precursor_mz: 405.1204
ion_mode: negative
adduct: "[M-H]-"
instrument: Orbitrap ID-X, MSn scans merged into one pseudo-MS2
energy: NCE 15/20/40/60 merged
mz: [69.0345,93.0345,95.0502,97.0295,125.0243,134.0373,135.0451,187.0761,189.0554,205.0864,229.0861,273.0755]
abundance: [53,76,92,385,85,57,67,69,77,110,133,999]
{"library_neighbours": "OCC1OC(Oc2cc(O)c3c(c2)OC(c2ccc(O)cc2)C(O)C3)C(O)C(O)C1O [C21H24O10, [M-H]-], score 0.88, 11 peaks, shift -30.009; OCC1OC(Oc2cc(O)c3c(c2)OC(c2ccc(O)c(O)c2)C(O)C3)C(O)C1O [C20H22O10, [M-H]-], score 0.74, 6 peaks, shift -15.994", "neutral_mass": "406.1264", "formula": "C20H22O9", "fragments": "273.0755 C15H13O5-; 229.0861 C14H13O3-; 205.0864 C12H13O3-; 189.0554 C11H9O3-; 125.0243 C6H5O3-; 97.0295 C5H5O2-; 95.0502 C6H7O-; 93.0345 C6H5O-", "neutral_losses": "C5H8O4 (an anhydropentose) to 273.0755", "class": "Flavonoid glycosides", "smiles": "OCC1OC(Oc2cc(O)c3c(c2)OC(c2ccc(O)cc2)C(O)C3)C(O)C1O"}
